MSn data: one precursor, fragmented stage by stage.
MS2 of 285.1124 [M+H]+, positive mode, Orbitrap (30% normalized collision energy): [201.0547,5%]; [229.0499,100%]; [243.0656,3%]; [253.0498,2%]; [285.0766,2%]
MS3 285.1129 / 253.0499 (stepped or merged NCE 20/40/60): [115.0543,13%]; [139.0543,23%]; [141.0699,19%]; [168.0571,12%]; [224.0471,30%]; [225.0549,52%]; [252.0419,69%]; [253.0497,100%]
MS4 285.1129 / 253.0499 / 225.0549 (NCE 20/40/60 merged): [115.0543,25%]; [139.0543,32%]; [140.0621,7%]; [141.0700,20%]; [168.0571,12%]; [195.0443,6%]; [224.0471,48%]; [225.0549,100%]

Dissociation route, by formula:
C17H17O4+, minus C2H8 gives C15H9O4+, minus CO gives C14H9O3+
FORMULA: C17H16O4
SMILES: COc1c2ccoc2c(CC=C(C)C)c2oc(=O)ccc12
NAME: Swietenocoumarin B
REPORTED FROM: Dorstenia gigas, Chloroxylon faho
